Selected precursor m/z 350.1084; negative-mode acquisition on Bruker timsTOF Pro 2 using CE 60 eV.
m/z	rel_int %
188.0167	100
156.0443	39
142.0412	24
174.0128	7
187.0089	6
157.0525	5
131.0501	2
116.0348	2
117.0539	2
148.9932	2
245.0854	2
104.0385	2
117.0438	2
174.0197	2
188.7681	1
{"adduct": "[M-H]-", "formula": "C18H17N5OS", "smiles": "CN(C)C(=O)C(Sc1n[nH]c2nc3ccccc3n12)c1ccccc1"}
